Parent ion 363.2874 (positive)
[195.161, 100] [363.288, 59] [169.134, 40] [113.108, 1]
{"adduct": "[M+H]+", "formula": "C19H34N6O", "smiles": "CC(C)N1CCC(NC(=O)N2CCCN(Cc3nccn3C)CC2)CC1", "instrument": "Bruker timsTOF Pro 2", "collision_energy": "20 eV", "ccs": "189.0"}
